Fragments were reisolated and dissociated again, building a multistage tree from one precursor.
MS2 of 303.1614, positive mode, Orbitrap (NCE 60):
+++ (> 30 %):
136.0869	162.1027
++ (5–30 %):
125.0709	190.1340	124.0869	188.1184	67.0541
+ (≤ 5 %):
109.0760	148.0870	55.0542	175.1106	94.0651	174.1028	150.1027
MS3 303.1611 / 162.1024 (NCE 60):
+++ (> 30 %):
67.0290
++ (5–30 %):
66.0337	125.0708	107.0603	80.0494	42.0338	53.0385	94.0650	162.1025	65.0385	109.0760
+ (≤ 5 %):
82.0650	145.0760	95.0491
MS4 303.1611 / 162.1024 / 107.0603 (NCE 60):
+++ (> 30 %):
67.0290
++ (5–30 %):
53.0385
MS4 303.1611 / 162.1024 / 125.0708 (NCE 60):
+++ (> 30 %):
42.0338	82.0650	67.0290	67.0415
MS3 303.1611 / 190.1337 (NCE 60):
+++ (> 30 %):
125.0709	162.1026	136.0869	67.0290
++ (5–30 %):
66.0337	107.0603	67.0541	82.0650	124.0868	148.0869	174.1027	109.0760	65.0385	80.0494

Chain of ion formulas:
C16H20FN4O+, minus C7H8FNO gives C9H12N3+, minus C3H5N gives C6H7N2+
C16H20FN4O+, minus C5H4FNO gives C11H16N3+
{"adduct": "[M+H]+", "formula": "C16H19FN4O", "smiles": "Cc1cc(C)nc(N2CCC(COc3ccc(F)cn3)C2)n1"}
